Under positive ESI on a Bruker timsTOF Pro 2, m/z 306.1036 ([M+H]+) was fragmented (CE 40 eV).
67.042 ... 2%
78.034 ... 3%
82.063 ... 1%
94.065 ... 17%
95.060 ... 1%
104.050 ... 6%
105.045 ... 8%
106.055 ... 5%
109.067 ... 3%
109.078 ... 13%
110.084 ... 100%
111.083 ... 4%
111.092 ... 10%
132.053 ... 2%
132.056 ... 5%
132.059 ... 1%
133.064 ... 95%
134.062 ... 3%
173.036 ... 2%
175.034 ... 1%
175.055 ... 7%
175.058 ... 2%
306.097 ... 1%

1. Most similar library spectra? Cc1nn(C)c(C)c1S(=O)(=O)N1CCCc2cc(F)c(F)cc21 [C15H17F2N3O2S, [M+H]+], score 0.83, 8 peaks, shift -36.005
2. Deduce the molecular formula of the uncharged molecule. C13H15N5O2S
3. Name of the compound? N-(1H-indazol-4-yl)-1,3,5-trimethyl-1H-pyrazole-4-sulfonamide
4. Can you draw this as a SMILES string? Cn1nc(C)c(S(=O)(=O)Nc2cccc3[nH]ncc23)c1C
